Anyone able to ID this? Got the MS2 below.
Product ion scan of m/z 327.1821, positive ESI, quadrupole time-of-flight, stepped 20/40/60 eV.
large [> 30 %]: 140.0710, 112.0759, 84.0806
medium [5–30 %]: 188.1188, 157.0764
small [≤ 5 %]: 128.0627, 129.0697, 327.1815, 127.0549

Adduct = [M+H]+
Precursor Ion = C18H23N4O2+
Fragments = 140.0710 C7H10NO2+; 112.0759 C6H10NO+; 84.0806 C5H10N+
Diagnostic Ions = 84.0806 = tetrahydropyridinium (piperidine type)
Formula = C18H22N4O2
Smiles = CN(Cc1cc(-c2ccccc2)[nH]n1)C(=O)CN1CCCCC1=O
Name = N-methyl-2-(2-oxopiperidin-1-yl)-N-[(5-phenyl-1H-pyrazol-3-yl)methyl]acetamide
